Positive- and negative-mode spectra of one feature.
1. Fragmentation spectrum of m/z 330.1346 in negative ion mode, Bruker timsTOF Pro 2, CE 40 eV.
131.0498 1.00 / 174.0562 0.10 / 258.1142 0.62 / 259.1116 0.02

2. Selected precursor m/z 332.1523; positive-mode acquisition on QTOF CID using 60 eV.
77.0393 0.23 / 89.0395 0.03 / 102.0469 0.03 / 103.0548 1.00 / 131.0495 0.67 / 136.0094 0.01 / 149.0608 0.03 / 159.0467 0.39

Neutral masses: 349.1524 from 330.1346 as [M-H-H2O]-; 349.1556 from 332.1523 as [M+H-H2O]+.
Composition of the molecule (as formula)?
C19H19N5O2
Main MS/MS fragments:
from the [M+H-H2O]+ precursor, 131.0495 C9H7O+, 103.0548 C8H7+, 77.0393 C6H5+
Compound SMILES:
N#CCC1(CN2C(=O)CCc3cc(NC(=O)c4cn[nH]c4)ccc32)CC1
